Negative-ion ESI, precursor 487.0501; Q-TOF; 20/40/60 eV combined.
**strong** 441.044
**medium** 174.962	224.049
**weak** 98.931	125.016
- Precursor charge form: [M+HCOO]-
- Elemental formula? C19H20Cl2N2O4S
- Formula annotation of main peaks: 441.044 C19H19Cl2N2O4S-, 224.049 C11H11ClNO2-, 174.962 C6H4ClO2S-, 125.016 C7H6Cl-
- how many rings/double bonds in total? 10
- What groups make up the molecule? amide; sulfonamide; benzene ring; morpholine; aryl chloride
- Which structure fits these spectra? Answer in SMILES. O=C(NCCc1ccc(Cl)cc1)C1CN(S(=O)(=O)c2ccccc2Cl)CCO1
